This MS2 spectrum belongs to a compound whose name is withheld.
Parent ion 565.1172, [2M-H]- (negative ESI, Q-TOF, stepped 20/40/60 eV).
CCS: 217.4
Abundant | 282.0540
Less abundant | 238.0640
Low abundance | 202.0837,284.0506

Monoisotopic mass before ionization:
283.0611
The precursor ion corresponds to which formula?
C26H27Cl2N2O8-
m/z 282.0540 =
C13H13ClNO4-
What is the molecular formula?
C13H14ClNO4
Substructures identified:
carboxylic acid, amide, benzene ring, aryl chloride
Candidate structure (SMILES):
CC1CCC(C(=O)Nc2ccc(Cl)c(C(=O)O)c2)O1
